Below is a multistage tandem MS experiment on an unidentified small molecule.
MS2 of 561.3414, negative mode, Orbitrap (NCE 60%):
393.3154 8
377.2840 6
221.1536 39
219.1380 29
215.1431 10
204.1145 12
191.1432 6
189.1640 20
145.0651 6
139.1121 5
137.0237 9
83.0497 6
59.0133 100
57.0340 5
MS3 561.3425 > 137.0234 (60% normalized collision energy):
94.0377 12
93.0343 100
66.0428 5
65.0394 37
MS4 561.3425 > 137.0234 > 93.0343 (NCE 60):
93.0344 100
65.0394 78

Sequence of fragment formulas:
C32H49O8- -(C25H44O5)-> C7H5O3- -(CO2)-> C6H5O-
{"adduct": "[M+HCOO]-", "formula": "C31H48O6", "class": "Steroid esters", "np_class": "Terpenoids > Triterpenoids > Fusidane triterpenoids", "smiles": "CC(=O)OC1CC2(C)C(CC(O)C3C4(C)CCC(O)C(C)C4CCC32C)C1=C(CCC=C(C)C)C(=O)O", "name": "fusidic acid"}
